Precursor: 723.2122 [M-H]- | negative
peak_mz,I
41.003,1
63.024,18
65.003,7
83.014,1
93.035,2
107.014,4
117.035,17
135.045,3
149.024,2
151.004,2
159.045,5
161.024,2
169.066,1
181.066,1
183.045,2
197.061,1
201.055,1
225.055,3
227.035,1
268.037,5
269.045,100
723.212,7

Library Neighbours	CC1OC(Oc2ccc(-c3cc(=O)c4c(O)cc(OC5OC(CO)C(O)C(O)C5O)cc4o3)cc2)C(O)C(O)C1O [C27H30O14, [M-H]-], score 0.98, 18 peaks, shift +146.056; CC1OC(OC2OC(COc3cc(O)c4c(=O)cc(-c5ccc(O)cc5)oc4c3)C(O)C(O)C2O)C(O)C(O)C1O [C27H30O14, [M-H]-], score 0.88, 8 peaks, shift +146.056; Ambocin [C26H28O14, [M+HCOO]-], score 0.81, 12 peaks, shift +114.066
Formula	C33H40O18
Fragments	269.045 C15H9O5-; 117.035 C8H5O-; 63.024 C5H3-
Class	Flavonoid glycosides
Np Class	Shikimates and Phenylpropanoids / Flavonoids
Groups	phenol, alcohol, glycoside, benzene ring
Name	Ligustroflavone
Smiles	c1(O)ccc(-c2cc(=O)c3c(O)cc(OC4OC(COC5OC(C)C(O)C(O)C5O)C(O)C(O)C4OC4OC(C)C(O)C(O)C4O)cc3o2)cc1
Main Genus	Ligustrum
Instrument	Orbitrap ID-X, MSn scans merged into one pseudo-MS2
Collision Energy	NCE 20/40/45/60 merged
